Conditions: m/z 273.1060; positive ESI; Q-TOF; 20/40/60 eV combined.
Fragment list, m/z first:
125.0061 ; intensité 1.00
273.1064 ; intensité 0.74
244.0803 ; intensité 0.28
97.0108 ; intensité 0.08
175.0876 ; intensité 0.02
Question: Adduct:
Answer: [M+H]+
Question: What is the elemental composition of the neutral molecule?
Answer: C15H16N2OS
Question: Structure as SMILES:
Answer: Cc1ccsc1C(=O)Nc1ccc2c(c1)CNCC2
Question: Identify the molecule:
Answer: 3-methyl-N-(1,2,3,4-tetrahydroisoquinolin-7-yl)thiophene-2-carboxamide
